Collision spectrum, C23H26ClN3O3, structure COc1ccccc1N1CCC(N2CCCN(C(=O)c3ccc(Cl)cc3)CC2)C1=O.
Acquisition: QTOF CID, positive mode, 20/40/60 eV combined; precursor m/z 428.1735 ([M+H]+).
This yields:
strong (>30%): 136.0763 [C8H10NO+] 138.9950 [C7H4ClO+] 265.1102 [C14H18ClN2O+] 428.1742 [C23H27ClN3O3+]
medium (5-30%): 111.0000 [C6H4Cl+] 120.0449 [C7H6NO+] 121.0525 196.0527 [C10H11ClNO+] 208.0525 [C11H11ClNO+]
